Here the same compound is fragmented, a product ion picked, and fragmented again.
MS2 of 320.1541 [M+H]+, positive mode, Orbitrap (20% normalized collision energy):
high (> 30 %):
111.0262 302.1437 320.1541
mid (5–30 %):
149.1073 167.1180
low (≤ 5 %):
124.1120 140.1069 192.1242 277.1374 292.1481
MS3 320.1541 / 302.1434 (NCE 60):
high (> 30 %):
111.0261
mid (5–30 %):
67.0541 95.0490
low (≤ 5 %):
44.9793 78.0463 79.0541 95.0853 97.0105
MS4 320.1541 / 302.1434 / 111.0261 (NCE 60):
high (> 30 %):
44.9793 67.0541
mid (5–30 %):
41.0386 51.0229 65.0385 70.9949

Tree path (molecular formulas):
C15H22N5OS+, minus H2O gives C15H20N5S+, minus C9H13N5 gives C6H7S+
What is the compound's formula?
C15H21N5OS
Name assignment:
rac-(3aR,5R,7aS)-2-{1-[2-(thiophen-2-yl)ethyl]-1H-1,2,3,4-tetrazol-5-yl}-octahydro-1H-isoindol-5-ol
Structure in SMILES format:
OC1CCC2CN(c3nnnn3CCc3cccs3)CC2C1
